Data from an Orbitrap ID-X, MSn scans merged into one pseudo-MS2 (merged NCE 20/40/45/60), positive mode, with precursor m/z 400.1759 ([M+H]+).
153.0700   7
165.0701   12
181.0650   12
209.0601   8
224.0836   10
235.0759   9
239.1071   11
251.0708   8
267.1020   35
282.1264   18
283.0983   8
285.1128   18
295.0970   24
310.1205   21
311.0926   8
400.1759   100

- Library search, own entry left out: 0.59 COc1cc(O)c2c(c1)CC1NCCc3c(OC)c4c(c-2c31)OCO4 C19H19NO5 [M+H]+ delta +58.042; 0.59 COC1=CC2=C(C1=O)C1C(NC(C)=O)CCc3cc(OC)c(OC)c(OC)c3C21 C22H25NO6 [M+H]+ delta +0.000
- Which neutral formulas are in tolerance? C22H25NO6 (+1.1 ppm), C23H21N5O2 (-2.3 ppm), C14H29N3O8S (+2.7 ppm); 47 CHNOPSFCl formulas within 5 ppm
- Formula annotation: C22H25NO6
- Major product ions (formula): 295.0970 C18H15O4+, 285.1128 C17H17O4+, 267.1020 C17H15O3+
- What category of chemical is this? Hydrocarbon derivatives / Tropones
- Biosynthetic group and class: Alkaloids / Tyrosine alkaloids / Phenethylisoquinoline alkaloids
- What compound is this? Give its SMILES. COc1cc2c(c(OC)c1OC)-c1ccc(OC)c(=O)cc1C(NC(C)=O)CC2
- Compound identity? colchicine
- Taxonomic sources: Colchicum autumnale, Colchicum speciosum and 34 more
